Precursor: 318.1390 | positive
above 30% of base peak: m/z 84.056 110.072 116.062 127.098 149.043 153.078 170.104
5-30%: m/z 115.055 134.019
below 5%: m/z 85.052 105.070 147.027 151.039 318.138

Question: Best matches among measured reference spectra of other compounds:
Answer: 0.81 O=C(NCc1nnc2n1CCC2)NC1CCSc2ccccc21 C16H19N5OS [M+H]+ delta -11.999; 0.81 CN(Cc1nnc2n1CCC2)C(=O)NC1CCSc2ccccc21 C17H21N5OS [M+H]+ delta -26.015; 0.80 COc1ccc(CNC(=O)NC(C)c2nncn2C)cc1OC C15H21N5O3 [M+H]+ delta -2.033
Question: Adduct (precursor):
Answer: [M+H]+
Question: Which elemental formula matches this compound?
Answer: C15H19N5OS
Question: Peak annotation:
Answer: 149.043 C9H9S+; 127.098 C5H11N4+; 84.056 C3H6N3+
Question: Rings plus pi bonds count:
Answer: 9
Question: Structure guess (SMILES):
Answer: CC(NC(=O)NC1CCSc2ccccc21)c1nncn1C
Question: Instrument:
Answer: Bruker timsTOF Pro 2
Question: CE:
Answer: 20/40/60 eV combined
Question: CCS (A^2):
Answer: 170.1
